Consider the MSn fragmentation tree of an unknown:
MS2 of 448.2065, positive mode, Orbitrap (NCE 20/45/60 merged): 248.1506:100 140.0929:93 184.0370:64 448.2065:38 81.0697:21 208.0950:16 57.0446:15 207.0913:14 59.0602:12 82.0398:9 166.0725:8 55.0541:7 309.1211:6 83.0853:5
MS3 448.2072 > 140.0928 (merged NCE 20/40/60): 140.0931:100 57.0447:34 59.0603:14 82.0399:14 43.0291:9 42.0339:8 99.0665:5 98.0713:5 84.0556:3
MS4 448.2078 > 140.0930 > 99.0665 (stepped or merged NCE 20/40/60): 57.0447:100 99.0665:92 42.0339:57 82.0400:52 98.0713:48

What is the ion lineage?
C21H25F3N7O+ -(C16H15F3N2O)-> C5H10N5+ -(C2H3N)-> C3H7N4+
- Which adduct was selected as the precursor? [M+H]+
- From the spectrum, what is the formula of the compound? C21H24F3N7O
- Write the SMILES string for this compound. CNc1nc(C)nc(NC2CCCC(C(=O)NCc3ccc(C#N)cc3C(F)(F)F)C2)n1
